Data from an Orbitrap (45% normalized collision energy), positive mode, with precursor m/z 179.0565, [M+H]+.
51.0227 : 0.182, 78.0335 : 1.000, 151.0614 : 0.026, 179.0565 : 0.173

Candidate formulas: C7H6N4O2 (+0.8 ppm), C7H14OS2 (+3.5 ppm). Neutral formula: C7H6N4O2. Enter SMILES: Cn1nnc2c(C(=O)O)ccnc21.
